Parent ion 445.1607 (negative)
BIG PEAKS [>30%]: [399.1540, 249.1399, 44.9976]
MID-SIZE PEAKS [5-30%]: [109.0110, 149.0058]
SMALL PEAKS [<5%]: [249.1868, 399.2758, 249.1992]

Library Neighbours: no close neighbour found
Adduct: [M+HCOO]-
Formula: C22H25FN2O2S
Fragments: 399.1540 C22H24FN2O2S-; 109.0110 C6H5S-
Smiles: CC1(C(=O)NCc2cccc(F)c2)CCCN(C(=O)CSc2ccccc2)C1
Name: N-[(3-FLUOROPHENYL)METHYL]-3-METHYL-1-[2-(PHENYLSULFANYL)ACETYL]PIPERIDINE-3-CARBOXAMIDE
Instrument: Orbitrap ID-X
Collision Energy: 20% (normalized)
